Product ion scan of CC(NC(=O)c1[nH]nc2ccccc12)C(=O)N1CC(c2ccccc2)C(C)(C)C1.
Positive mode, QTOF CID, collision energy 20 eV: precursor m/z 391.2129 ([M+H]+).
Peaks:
30-100%: m/z 176.1443 [C12H18N+]
5-30%: m/z 188.0827 [C10H10N3O+] / 216.0772 [C11H10N3O2+] / 391.2127 [C23H27N4O2+]
CCS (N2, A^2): 203.1
